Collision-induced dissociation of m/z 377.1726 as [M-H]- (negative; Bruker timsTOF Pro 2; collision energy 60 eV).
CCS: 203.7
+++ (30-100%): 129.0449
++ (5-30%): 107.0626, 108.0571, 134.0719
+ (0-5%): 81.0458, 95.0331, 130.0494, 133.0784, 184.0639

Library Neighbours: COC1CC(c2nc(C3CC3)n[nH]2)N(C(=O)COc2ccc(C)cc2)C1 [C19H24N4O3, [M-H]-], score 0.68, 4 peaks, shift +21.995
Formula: C20H22N6O2
Rdbe: 13
Smiles: COC1CC(CNC(=O)c2cnc3cnccc3c2)N(c2cc(C)ncn2)C1
